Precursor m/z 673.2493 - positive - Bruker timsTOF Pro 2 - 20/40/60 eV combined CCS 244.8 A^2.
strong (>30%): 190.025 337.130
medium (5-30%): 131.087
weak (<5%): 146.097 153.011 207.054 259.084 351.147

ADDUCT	[2M+H]+
NEUTRAL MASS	336.1222
FORMULA	C18H16N4O3
SMILES	[nH]1c(=O)[nH]c2ncc(C(=O)N3CCCC3c3ccccc3)cc2c1=O
